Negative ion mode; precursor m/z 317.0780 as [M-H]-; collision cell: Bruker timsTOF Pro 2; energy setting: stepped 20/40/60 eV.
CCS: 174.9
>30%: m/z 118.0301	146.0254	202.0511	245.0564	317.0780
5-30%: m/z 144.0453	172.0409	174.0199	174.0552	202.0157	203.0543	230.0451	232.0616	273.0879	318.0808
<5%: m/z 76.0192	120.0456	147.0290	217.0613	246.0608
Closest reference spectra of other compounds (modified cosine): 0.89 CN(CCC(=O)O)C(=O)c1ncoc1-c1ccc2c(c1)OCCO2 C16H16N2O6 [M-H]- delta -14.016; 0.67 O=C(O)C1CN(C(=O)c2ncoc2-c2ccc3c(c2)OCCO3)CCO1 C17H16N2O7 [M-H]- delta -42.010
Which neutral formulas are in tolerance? C15H14N2O6 (+0.3 ppm), C18H13F3O2 (-4.7 ppm), C14H19ClO6 (-5.5 ppm), C21H15FS (-8.1 ppm); 75 CHNOPSFCl formulas within 10 ppm
What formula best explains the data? C15H14N2O6
Q: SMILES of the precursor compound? CC(NC(=O)c1ncoc1-c1ccc2c(c1)OCCO2)C(=O)O
